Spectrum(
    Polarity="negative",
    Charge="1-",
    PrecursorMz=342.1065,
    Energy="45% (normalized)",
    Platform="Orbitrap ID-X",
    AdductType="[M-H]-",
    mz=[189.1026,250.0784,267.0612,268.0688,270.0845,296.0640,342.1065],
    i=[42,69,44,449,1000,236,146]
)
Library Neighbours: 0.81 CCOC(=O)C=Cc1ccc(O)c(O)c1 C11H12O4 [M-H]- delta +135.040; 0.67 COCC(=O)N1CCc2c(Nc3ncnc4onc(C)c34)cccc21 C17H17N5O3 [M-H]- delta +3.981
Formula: C18H15F2N3O2
Smiles: CCOC(=O)c1cnc2nc(C)ccc2c1Nc1ccc(F)c(F)c1
